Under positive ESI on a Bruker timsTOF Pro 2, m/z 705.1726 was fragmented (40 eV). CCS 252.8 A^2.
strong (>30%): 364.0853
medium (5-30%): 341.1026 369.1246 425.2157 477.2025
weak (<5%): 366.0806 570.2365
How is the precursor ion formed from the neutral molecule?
[2M+Na]+
Formula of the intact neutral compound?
C18H16ClN3O2
Groups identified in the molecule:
amide; benzene ring; aryl chloride
SMILES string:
Cc1ccc(NC(=O)Cc2nn(C)c(=O)c3ccccc23)cc1Cl
Compound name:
N-(3-chloro-4-methylphenyl)-2-(3-methyl-4-oxo-3,4-dihydrophthalazin-1-yl)acetamide
